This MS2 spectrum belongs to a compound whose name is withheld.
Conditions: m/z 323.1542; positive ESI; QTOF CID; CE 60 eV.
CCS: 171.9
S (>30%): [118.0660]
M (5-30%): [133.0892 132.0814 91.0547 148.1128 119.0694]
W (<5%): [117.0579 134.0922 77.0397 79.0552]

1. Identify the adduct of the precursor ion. [M+H]+
2. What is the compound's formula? C15H22N4O2S
3. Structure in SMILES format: Cc1nc(S(=O)(=O)NC(C)c2ccccc2N(C)C)cn1C
4. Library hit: N-{1-[2-(dimethylamino)phenyl]ethyl}-1,2-dimethyl-1H-imidazole-4-sulfonamide
